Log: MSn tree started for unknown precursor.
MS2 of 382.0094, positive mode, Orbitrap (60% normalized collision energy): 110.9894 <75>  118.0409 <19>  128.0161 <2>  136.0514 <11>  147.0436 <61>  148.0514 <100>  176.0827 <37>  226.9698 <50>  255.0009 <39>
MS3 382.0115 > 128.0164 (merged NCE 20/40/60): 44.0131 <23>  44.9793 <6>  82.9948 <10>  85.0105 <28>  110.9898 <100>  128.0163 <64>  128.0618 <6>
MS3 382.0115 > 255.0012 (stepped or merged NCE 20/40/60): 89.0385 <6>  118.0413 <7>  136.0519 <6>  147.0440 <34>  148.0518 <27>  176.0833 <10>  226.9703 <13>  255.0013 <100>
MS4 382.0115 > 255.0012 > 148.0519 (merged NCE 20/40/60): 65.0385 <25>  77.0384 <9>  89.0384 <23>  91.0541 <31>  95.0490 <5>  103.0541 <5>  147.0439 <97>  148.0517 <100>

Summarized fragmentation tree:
C16H17BrNO3S+ -(C11H11BrO2)-> C5H6NOS+
C16H17BrNO3S+ -(C5H5NOS)-> C11H12BrO2+ -(C2H4Br)-> C9H8O2+
{"adduct": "[M+H]+", "formula": "C16H16BrNO3S", "name": "N-[1-(8-bromo-3,4-dihydro-2H-1,5-benzodioxepin-7-yl)ethyl]-2-thiophenecarboxamide", "smiles": "c1c(Br)c(C(C)NC(=O)c2cccs2)cc2c1OCCCO2"}
